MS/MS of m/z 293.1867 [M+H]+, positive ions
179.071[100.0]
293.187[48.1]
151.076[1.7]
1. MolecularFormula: C16H24N2O3
2. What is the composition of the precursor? C16H25N2O3+
3. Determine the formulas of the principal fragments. 179.071 C10H11O3+
4. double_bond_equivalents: 6
5. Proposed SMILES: CNCC1CCN(C(=O)c2cc(OC)c(C)c(OC)c2)C1
6. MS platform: Bruker timsTOF Pro 2
7. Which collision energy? 20 eV
8. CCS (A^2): 174.0
